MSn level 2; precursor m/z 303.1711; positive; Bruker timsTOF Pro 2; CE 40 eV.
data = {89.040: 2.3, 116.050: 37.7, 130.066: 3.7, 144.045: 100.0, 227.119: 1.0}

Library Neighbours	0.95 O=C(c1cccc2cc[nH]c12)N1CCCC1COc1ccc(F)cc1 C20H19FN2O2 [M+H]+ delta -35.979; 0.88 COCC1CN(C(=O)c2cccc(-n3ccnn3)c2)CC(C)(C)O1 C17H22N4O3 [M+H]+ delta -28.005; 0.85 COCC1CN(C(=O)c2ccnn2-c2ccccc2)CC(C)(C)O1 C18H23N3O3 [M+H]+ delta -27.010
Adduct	[M+H]+
Candidate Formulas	C10H22N8OS (+0.3 ppm), C17H22N2O3 (+2.6 ppm), C11H24F2N2O5 (-5.0 ppm), C15H19FN6 (-5.6 ppm); 21 CHNOPSFCl formulas within 10 ppm
Formula	C17H22N2O3
Fragments	144.045 C9H6NO+, 116.050 C8H6N+
Smiles	COCC1CN(C(=O)c2ccc3[nH]ccc3c2)CC(C)(C)O1
